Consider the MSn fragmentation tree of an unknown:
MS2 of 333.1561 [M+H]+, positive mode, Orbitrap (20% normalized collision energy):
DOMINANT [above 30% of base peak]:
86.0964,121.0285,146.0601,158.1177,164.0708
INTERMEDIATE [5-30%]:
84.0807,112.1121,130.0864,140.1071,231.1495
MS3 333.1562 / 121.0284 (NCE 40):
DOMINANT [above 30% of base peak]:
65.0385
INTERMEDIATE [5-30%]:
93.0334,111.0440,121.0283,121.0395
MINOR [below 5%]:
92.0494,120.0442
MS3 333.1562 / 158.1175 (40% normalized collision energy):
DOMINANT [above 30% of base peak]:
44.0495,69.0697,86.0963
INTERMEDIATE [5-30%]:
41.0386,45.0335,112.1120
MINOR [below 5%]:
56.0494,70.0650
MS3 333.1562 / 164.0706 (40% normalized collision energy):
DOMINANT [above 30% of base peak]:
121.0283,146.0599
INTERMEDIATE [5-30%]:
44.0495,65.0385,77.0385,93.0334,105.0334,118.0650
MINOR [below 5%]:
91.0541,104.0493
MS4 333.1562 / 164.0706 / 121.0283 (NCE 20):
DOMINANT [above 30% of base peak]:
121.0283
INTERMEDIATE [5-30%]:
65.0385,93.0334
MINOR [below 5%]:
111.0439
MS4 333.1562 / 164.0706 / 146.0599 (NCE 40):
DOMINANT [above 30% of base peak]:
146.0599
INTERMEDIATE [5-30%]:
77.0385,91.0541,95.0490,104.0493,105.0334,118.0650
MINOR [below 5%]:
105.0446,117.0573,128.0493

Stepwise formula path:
C16H21N4O4+, minus C9H16N4O2 gives C7H5O2+
C16H21N4O4+, minus C8H5N3O2 gives C8H16NO2+
Q: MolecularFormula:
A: C16H20N4O4
Q: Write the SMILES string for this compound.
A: CCC(C)C(NC(=O)C(C)n1nnc2ccccc2c1=O)C(=O)O
Q: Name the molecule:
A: EiM07-17605
